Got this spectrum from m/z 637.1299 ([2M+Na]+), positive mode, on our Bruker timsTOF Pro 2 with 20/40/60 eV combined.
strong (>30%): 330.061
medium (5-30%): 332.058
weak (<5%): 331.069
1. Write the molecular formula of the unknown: C12H13ClF3N3O
2. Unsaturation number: 6
